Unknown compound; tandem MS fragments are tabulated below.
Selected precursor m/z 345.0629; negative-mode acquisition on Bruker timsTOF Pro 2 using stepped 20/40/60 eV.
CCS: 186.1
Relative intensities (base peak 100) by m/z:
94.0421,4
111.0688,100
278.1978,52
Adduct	[M-H]-
Formula	C15H14ClF3N2O2
Groups	amide; lactam; benzene ring; trifluoromethyl; aryl chloride
Smiles	O=C1CC(C(=O)NC2(c3cc(C(F)(F)F)ccc3Cl)CC2)CN1
